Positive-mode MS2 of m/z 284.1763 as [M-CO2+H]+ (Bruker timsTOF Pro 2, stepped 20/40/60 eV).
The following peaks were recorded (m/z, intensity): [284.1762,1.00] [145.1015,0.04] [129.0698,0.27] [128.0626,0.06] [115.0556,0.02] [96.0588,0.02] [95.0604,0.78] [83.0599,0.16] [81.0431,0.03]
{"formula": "C18H21N3O3", "smiles": "Cn1nccc1C(NC(=O)CC1CCc2ccccc2C1)C(=O)O"}
